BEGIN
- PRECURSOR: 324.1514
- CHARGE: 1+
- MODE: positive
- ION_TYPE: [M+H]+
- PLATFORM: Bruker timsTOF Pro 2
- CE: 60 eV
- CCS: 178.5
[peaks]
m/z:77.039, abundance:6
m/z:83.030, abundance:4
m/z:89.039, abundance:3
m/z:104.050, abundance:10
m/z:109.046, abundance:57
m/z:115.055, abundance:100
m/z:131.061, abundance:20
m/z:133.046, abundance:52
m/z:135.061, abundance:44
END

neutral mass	323.1434
formula	C19H18FN3O
fragments	135.061 C9H8F+, 133.046 C9H6F+, 109.046 C7H6F+
rdbe	12
groups	amide; benzene ring; imidazole; aryl fluoride
smiles	c1ccc2nc(CN(C)C(=O)C3(c4ccc(F)cc4)CC3)[nH]c2c1
